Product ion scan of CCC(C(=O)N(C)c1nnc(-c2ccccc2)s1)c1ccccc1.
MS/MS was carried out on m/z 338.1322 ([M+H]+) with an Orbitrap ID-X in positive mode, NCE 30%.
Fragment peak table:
TALL (>30%) | 192.059
MEDIUM (5-30%) | 91.054 119.085 338.132
SHORT (<5%) | 104.049 265.134
